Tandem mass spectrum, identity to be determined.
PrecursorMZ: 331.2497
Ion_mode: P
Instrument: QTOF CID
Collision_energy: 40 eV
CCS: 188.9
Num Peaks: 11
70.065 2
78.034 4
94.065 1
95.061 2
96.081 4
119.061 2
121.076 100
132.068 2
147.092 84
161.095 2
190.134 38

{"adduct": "[M+H]+", "neutral_mass": "330.2420", "precursor_ion": "C19H31N4O+", "fragments": "190.134 C11H16N3+, 147.092 C9H11N2+, 121.076 C7H9N2+, 96.081 C6H10N+, 78.034 C5H4N+", "formula": "C19H30N4O", "rdbe": "7", "groups": "amide, tertiary amine, aniline nitrogen, pyridine, piperazine", "name": "N-(4-methylcyclohexyl)-2-[4-(pyridin-2-yl)piperazin-1-yl]propanamide", "smiles": "C(=O)(NC1CCC(C)CC1)C(C)N1CCN(c2ccccn2)CC1"}
